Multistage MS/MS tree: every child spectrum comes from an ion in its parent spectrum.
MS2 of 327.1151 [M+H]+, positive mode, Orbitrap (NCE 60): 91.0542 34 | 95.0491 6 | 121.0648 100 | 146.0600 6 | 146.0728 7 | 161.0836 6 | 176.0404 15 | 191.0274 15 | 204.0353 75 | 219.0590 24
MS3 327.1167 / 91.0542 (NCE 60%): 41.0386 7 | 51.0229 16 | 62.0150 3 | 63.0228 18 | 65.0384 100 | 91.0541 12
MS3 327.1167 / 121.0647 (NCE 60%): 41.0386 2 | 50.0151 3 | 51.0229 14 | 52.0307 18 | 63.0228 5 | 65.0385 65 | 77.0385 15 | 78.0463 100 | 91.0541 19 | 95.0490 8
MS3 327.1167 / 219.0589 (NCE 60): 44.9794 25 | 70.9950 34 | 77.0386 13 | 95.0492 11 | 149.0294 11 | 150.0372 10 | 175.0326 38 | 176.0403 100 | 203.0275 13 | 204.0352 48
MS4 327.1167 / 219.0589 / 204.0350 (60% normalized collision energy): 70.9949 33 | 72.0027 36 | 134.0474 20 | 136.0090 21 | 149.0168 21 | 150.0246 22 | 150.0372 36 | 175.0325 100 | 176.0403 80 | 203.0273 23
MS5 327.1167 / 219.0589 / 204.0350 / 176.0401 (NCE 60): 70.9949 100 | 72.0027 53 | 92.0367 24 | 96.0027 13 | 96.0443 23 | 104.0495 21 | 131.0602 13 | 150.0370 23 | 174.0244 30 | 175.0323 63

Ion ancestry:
C18H19N2O2S+, minus C11H12N2O2S gives C7H7+
C18H19N2O2S+, minus C10H10N2OS gives C8H9O+
C18H19N2O2S+, minus C7H8O gives C11H11N2OS+, minus CH3 gives C10H8N2OS+, minus CO gives C9H8N2S+
Formula: C18H18N2O2S
Smiles: COc1ccc(Nc2nc(Cc3cccc(OC)c3)cs2)cc1
